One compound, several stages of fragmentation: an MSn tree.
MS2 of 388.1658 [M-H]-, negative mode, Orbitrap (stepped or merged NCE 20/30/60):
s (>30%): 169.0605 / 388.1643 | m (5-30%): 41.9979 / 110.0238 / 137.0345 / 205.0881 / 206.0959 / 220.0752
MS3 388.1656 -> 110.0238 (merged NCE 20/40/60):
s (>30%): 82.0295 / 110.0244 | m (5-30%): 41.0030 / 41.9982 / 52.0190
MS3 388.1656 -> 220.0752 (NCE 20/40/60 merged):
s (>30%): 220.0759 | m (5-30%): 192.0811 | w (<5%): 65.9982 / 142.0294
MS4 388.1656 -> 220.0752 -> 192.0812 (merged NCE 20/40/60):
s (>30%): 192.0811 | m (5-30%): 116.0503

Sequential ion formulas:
C23H22N3O3- -(C18H18N2O)-> C5H4NO2-
{"formula": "C23H23N3O3", "name": "N-[2-(1H-indol-3-yl)-2-phenylethyl]-3-(3-methoxy-1,2-oxazol-5-yl)propanamide", "smiles": "COc1cc(CCC(=O)NCC(c2ccccc2)c2c[nH]c3ccccc23)on1"}
